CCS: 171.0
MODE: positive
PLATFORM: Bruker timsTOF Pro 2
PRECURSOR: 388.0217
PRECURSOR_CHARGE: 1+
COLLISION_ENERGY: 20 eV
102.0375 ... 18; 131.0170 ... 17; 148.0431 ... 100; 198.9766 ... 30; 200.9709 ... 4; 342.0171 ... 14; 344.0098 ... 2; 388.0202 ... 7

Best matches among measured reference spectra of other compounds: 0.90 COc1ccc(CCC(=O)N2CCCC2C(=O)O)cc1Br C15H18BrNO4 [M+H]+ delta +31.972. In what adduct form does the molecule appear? [M+H]+. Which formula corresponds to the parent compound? C15H18BrNO4S. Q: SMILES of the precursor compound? COc1ccc(CCC(=O)NC2(C(=O)O)CCSC2)cc1Br.
